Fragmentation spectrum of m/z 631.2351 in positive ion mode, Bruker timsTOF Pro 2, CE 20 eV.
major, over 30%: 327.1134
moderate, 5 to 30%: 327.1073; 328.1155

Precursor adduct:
[2M+Na]+
What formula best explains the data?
C16H17FN2O3
